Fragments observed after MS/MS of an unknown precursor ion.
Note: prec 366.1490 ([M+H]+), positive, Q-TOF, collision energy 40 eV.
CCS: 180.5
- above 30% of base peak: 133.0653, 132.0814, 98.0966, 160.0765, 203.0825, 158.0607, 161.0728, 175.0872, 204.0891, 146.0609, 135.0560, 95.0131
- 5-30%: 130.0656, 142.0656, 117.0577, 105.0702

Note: [M+H]+ assumed; M = 366.1490 - 1.0073 = 365.1417 Da.
The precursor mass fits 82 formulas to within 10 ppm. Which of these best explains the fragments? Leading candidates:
C16H21FN5O2P +0.1 ppm, 100%
C17H21ClFN5O -0.4 ppm, 100%
C15H17F2N7O2 +1.5 ppm, 100%
C17H23N3O4S +2.2 ppm, 100%
C13H22F2N5O3P -3.0 ppm, 100%
Candidates C17H23N3O4S and C15H17F2N7O2 share identical fragment coverage; final call C17H23N3O4S (+2.2 ppm, RDBE 8).
Top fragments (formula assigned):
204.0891 C11H12N2O2+, loss of C6H12NO2S
203.0825 C11H11N2O2+, loss of C6H13NO2S
175.0872 C10H11N2O+, loss of C7H13NO3S
161.0728 C6H13N2OS+, loss of C11H11NO3
160.0765 C10H10NO+, loss of C7H14N2O3S
158.0607 C10H8NO+, loss of C7H16N2O3S
133.0653 C9H9O+, loss of C8H15N3O3S
132.0814 C9H10N+, loss of C8H14N2O4S
98.0966 C6H12N+, loss of C11H12N2O4S
Fragments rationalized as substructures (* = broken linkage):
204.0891 *Nc1ccc(C2CC(=O)NC(=O)C2)cc1
203.0825 *Nc1ccc(C2CC(=O)NC(=O)C2)cc1
98.0966 *N1CCC(C)CC1
Match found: C17H23N3O4S / C1CC(C)CCN1S(=O)(=O)Nc1ccc(C2CC(=O)NC(=O)C2)cc1
